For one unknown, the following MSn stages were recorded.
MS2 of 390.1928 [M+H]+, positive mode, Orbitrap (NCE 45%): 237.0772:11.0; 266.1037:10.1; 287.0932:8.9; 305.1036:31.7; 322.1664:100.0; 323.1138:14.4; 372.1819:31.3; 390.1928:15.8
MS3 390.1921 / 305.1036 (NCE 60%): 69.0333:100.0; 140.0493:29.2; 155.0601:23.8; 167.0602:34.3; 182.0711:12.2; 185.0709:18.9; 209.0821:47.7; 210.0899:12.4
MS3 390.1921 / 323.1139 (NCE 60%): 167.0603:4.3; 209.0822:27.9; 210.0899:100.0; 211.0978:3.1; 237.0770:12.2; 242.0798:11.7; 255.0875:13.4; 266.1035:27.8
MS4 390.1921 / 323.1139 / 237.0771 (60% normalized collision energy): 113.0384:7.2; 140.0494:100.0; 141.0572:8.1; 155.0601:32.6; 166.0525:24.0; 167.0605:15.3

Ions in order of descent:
C22H24N5O2+, minus C5H11N gives C17H13N4O2+
formula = C22H23N5O2
class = Phenylpyridines
smiles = CC1(C)CN(C(=O)c2ccc(-c3cccc4nc(NC(=O)C5CC5)nn34)cc2)C1
name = Solcitinib
